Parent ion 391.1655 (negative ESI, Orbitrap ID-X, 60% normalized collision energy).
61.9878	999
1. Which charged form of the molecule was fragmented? [M+Cl]-
2. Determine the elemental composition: C18H24N6O2
